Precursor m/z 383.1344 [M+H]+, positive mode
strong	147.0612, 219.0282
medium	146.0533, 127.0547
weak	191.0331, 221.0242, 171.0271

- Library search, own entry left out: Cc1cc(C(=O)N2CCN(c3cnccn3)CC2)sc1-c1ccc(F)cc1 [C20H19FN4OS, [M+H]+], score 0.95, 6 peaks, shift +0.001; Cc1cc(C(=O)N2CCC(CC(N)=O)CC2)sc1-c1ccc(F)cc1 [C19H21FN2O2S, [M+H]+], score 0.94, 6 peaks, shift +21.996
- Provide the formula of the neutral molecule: C20H19FN4OS
- Fragment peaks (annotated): 219.0282 C12H8FOS+, 191.0331 C11H8FS+
- Inferred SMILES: Cc1cc(C(=O)N2CCN(c3ncccn3)CC2)sc1-c1ccc(F)cc1
- MS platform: Bruker timsTOF Pro 2
- Collision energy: 60 eV
- Collision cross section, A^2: 191.2
